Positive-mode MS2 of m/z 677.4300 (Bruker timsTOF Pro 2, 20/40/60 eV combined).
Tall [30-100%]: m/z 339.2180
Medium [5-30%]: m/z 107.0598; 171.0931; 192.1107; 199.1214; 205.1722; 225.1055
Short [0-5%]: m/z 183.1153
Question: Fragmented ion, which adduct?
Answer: [2M+H]+
Question: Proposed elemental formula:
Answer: C20H26N4O
Question: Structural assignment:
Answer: CC1CN(Cc2ccccc2)CCCN1C(=O)C1CC1c1c[nH]cn1
Question: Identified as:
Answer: rac-4-benzyl-1-[(1R,2R)-2-(1H-imidazol-4-yl)cyclopropanecarbonyl]-2-methyl-1,4-diazepane
